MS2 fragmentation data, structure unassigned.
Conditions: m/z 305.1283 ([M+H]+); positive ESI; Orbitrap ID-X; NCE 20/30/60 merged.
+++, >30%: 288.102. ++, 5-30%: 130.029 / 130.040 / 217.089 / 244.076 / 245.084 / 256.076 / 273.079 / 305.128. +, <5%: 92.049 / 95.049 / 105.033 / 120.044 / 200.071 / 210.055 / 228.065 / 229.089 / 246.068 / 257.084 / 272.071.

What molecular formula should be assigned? C19H16N2O2
Structure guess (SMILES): COc1ccc(C=Nc2ccccc2C(N)=O)c2ccccc12
